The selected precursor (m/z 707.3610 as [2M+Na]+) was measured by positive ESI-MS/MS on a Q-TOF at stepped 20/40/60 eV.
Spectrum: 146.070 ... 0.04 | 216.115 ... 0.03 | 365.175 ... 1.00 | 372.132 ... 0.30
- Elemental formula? C19H23FN4O
- Annotated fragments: 365.175 C19H23FN4NaO+
- Structure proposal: Cc1nccc(CNC(=O)NC(c2ccccc2F)C2CCCC2)n1
